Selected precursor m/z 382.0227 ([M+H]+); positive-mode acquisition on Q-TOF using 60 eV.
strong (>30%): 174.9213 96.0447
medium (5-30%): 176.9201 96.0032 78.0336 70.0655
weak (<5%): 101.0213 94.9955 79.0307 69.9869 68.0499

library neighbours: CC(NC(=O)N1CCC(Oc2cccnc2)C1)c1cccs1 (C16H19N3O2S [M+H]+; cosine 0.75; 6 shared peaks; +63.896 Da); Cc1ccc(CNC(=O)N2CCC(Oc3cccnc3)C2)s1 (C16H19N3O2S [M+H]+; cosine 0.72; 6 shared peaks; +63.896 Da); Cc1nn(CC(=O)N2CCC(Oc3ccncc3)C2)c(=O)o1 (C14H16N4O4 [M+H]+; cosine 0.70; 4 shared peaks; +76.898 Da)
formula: C15H16BrN3O2S
precursor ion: C15H17BrN3O2S+
fragments: 174.9213 C5H4BrS+, 96.0447 C5H6NO+, 70.0655 C4H8N+
diagnostic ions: 70.0655 = pyrrolinium (proline/pyrrolidine immonium)
name: (3R)-N-[(4-bromothiophen-2-yl)methyl]-3-(pyridin-4-yloxy)pyrrolidine-1-carboxamide
smiles: O=C(NCc1cc(Br)cs1)N1CCC(Oc2ccncc2)C1
